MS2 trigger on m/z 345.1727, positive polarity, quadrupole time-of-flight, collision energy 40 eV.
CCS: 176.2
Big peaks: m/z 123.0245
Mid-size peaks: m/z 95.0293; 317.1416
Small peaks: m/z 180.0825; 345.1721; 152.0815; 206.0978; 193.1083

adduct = [M+H]+
precursor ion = C18H22FN4O2+
fragments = 317.1416 C16H18FN4O2+; 180.0825 C10H11FNO+; 123.0245 C7H4FO+; 95.0293 C6H4F+
formula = C18H21FN4O2
groups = amide; aniline nitrogen; benzene ring; pyrimidine; aryl fluoride
smiles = N1(C(=O)c2cccc(F)c2)CCCN(c2cc(OCC)ncn2)CC1
